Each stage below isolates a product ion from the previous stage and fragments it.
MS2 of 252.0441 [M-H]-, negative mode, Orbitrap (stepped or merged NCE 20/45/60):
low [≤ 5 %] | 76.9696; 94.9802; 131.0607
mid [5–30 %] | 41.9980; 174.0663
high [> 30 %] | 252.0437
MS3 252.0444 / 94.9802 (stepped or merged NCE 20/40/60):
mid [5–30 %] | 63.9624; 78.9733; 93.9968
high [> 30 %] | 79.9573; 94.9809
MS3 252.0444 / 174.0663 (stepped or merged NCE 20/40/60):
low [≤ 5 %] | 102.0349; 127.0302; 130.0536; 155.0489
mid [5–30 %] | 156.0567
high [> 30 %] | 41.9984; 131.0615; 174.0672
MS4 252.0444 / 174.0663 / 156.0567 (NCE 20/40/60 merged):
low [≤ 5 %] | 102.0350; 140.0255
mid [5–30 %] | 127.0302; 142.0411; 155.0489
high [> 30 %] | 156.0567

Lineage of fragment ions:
C10H10N3O3S-, minus CH2O2S gives C9H8N3O-, minus H2O gives C9H6N3-
State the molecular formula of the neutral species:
C10H11N3O3S
Propose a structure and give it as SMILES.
Cc1[nH]nc2ccc(C(=O)NS(C)(=O)=O)cc12
